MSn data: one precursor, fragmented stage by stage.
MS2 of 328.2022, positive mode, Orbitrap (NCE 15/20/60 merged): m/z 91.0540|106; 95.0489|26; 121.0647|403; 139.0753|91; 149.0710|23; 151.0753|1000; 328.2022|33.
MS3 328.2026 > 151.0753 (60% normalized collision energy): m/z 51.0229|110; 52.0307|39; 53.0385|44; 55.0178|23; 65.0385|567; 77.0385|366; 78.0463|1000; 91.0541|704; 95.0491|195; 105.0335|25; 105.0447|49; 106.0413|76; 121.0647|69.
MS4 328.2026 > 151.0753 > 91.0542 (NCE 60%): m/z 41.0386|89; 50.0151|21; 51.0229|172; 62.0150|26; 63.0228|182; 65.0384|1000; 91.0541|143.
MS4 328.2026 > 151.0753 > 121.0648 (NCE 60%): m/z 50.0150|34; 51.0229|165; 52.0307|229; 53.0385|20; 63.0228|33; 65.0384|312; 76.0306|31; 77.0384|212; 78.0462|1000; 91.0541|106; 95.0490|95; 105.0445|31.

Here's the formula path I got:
C19H26N3O2+ -(C10H15N3)-> C9H11O2+ -(C2H4O2)-> C7H7+
C19H26N3O2+ -(C10H15N3)-> C9H11O2+ -(CH2O)-> C8H9O+
ADDUCT: [M+H]+
FORMULA: C19H25N3O2
SMILES: COc1ccc(CN2CCN(Cc3ccncc3)CC2)c(OC)c1
